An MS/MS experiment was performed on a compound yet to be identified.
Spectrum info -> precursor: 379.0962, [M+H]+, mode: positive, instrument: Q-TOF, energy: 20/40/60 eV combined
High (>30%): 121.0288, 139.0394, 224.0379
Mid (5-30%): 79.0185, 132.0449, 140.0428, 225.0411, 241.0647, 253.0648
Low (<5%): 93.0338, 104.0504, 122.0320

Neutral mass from [M+H]+: 379.0962 - 1.0073 = 378.0889 Da.
How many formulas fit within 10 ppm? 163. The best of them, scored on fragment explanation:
C15H12F2N6O4 +0.3 ppm, 100%
C10H18N8O4S2 -0.8 ppm, 100%
C17H18N2O6S +1.0 ppm, 100%
C18H14N6O2S -2.6 ppm, 100%
Equally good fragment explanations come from C17H18N2O6S and C15H12F2N6O4. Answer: C17H18N2O6S, with +1.0 ppm error and RDBE 10.
How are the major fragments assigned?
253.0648 C11H13N2O3S+, loss of C6H6O3
241.0647 C10H13N2O3S+, loss of C7H6O3
224.0379 C10H10NO3S+, loss of C7H9NO3
139.0394 C7H7O3+, loss of C10H12N2O3S
132.0449 C8H6NO+, loss of C9H13NO5S
121.0288 C7H5O2+, loss of C10H14N2O4S
104.0504 C7H6N+, loss of C10H13NO6S
93.0338 C6H5O+, loss of C11H14N2O5S
79.0185 C5H3O+, loss of C12H16N2O5S
The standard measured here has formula C17H18N2O6S and structure Cc1oc(CNC(=O)c2ccc(N3CCCS3(=O)=O)cc2)cc1C(=O)O.
